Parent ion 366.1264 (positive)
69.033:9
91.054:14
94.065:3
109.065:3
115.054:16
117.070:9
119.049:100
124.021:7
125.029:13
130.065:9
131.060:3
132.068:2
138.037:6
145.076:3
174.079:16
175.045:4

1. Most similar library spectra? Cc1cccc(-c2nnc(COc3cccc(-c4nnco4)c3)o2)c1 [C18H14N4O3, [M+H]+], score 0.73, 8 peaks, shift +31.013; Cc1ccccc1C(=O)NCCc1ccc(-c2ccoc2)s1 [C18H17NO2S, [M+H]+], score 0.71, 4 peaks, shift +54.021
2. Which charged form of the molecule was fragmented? [M+H]+
3. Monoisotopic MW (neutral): 365.1198
4. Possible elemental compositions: C20H19N3O2S (-1.8 ppm), C14H18F3N3O5 (-2.0 ppm), C14H21ClF5NO2 (+2.8 ppm); 51 CHNOPSFCl formulas within 5 ppm
5. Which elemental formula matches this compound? C20H19N3O2S
6. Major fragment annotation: 174.079 C10H10N2O+; 125.029 C6H7NS+; 91.054 C7H7+
7. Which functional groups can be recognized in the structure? amide, thioether, benzene ring
8. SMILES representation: O=C(Nc1ccc(SCc2nnc(-c3ccccc3C)o2)cc1)C1CC1
9. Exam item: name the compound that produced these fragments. N-[4-({[5-(2-METHYLPHENYL)-1,3,4-OXADIAZOL-2-YL]METHYL}SULFANYL)PHENYL]CYCLOPROPANECARBOXAMIDE
10. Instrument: Orbitrap ID-X
11. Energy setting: NCE 60
